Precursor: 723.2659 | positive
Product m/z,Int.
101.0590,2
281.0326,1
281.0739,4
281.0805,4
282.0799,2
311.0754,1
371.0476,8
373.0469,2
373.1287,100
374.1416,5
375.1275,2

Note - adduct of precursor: [2M+Na]+
Mass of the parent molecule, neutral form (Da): 350.1379
What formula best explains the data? C19H18N4O3
Give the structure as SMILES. O=C1CC(c2nc(-c3cccc(OCc4cccnc4)c3)no2)CCN1
Which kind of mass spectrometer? Bruker timsTOF Pro 2
Energy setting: 60 eV
Collision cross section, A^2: 250.6
